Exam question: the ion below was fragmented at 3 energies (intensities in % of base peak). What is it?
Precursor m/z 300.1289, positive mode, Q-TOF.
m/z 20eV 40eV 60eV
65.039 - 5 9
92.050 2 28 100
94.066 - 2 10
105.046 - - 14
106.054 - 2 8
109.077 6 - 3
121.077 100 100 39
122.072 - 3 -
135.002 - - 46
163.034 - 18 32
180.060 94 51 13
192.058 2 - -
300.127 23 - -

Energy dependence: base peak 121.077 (C7H9N2+) at low CE -> 92.050 (C6H6N+) at high CE.
Q: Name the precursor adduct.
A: [M+H]+
Q: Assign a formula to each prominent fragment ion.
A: 180.060 C8H10N3S+, 163.034 C8H7N2S+, 135.002 C6H3N2S+, 121.077 C7H9N2+, 105.046 C6H5N2+, 92.050 C6H6N+
Q: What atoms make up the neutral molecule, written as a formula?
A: C15H17N5S
Q: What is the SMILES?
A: N(C)c1cccnc1CNc1nc(CC)nc2sccc12
Q: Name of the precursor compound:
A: 2-[({2-ethylthieno[2,3-d]pyrimidin-4-yl}amino)methyl]-N-methylpyridin-3-amine
